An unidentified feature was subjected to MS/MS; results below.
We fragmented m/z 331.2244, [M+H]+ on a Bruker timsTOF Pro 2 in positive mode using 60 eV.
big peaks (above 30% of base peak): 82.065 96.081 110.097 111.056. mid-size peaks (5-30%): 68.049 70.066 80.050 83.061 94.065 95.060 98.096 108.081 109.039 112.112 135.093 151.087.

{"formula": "C17H26N6O", "smiles": "Cn1nccc1C1OCCC1CN1CCC(Cn2ccnn2)CC1"}
